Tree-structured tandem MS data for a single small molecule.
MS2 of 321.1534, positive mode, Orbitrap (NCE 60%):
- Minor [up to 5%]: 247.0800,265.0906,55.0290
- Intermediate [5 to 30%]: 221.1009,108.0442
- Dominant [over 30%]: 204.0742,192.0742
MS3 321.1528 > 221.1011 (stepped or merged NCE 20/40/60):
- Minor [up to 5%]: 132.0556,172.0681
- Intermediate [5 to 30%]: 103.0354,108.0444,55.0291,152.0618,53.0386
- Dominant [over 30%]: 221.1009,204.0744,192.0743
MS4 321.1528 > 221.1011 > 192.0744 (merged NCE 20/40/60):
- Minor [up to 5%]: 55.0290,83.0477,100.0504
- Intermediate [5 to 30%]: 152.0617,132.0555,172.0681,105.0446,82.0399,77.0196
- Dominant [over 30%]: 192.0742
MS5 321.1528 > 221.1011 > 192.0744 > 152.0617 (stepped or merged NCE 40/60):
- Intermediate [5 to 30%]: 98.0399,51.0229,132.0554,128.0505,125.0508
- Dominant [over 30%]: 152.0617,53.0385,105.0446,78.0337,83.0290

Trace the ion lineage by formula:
C13H20F3N4O2+ -(C5H8O2)-> C8H12F3N4+ -(CH3N)-> C7H9F3N3+ -(F2H2)-> C7H7FN3+
Question: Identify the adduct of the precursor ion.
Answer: [M+H]+
Question: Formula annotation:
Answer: C13H19F3N4O2
Question: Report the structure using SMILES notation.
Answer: CC(C)(C)OC(=O)NCc1nnc2n1CC(C(F)(F)F)CC2
